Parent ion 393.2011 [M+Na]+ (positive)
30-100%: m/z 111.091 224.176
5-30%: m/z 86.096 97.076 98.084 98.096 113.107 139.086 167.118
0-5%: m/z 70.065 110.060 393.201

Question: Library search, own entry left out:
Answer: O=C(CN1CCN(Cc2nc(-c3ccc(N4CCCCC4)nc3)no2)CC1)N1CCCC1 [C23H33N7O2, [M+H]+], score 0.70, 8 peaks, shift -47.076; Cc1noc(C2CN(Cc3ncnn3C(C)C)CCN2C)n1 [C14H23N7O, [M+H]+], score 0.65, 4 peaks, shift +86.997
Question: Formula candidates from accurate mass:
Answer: C19H26N6O2 (+0.4 ppm), C24H31FS (-3.2 ppm), C18H30N2O6 (+4.0 ppm); 25 CHNOPSFCl formulas within 5 ppm
Question: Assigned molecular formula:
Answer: C19H26N6O2
Question: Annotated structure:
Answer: n1oc(CN2CCN(CC(=O)N3CCCCC3)CC2)nc1-c1ccccn1
Question: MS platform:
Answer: Orbitrap ID-X
Question: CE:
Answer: NCE 45%
